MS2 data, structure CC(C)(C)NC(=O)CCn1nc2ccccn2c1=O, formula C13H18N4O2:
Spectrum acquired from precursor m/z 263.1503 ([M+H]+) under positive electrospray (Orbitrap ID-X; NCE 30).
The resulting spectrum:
57.0696 | 78 <C4H9+> / 72.0441 | 22 <C3H6NO+> / 136.0503 | 679 <C6H6N3O+> / 148.0503 | 74 <C7H6N3O+> / 189.0770 | 45 <C9H9N4O+> / 190.0608 | 1000 <C9H8N3O2+> / 207.0876 | 70 <C9H11N4O2+>
